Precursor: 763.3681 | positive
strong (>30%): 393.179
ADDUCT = [2M+Na]+
FORMULA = C21H26N2O4
INSTRUMENT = Bruker timsTOF Pro 2
COLLISION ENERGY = 40 eV
CCS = 262.4
